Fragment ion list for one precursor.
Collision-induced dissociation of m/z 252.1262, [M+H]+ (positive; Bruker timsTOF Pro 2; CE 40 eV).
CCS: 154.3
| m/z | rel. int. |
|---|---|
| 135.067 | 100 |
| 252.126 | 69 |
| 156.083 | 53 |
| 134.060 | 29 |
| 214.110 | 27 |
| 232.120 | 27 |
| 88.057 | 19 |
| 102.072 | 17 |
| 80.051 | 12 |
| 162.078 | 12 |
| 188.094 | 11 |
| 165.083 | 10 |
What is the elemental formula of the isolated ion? C11H15FN5O+
Formula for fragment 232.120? C11H14N5O+
What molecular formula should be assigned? C11H14FN5O
Best-matching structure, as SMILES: Cc1nnc2ccc(N3CC(F)CC3CO)nn12
